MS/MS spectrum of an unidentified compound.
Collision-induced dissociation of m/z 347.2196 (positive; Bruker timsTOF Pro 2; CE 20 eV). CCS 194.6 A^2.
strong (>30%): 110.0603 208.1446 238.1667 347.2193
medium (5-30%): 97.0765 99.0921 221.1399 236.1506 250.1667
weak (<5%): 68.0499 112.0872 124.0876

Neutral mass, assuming [M+H]+: 347.2196 - 1.0073 = 346.2123 Da.
Of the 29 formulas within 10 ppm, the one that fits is C17H26N6O2 (+1.7 ppm, RDBE 8).
Consistent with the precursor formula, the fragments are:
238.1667 C11H20N5O+, loss of C6H7NO
236.1506 C11H18N5O+, loss of C6H9NO
208.1446 C11H18N3O+, loss of C6H9N3O
110.0603 C6H8NO+, loss of C11H19N5O
99.0921 C5H11N2+, loss of C12H16N4O2
Fragment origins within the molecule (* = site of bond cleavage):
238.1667 *N1CCN(CC(=O)Nc2cc(C)nn2C)CC1
236.1506 *N1CCN(CC(=O)Nc2cc(C)nn2C)CC1
208.1446 *CN1CCN(Cc2c(C)noc2C)CC1
110.0603 *Cc1c(C)noc1C
The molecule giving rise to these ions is Cc1cc(NC(=O)CN2CCN(Cc3c(C)noc3C)CC2)n(C)n1 (C17H26N6O2).
